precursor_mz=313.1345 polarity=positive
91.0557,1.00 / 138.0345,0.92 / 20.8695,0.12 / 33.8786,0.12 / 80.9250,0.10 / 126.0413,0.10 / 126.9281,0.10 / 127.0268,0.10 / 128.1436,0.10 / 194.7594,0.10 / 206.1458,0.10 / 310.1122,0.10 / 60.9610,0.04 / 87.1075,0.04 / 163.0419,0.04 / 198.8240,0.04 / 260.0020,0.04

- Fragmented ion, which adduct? [M+H]+
- Possible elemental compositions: C18H17FN2O2 (-0.6 ppm), C9H19F2N6O2P (-0.9 ppm), C11H22FN2O5P (+7.0 ppm), C8H21ClN8OS (+7.9 ppm); 40 CHNOPSFCl formulas within 10 ppm
- Best-fit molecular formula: C18H17FN2O2
- Fragment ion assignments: 138.0345 C7H5FNO+
- Double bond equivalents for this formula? 11
- Any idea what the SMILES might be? NC(=O)c1ccc(F)c(C(=O)N2CCC(c3ccccc3)C2)c1
- Which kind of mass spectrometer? Bruker timsTOF Pro 2
- Collision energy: 60 eV
- Collision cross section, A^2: 254.3
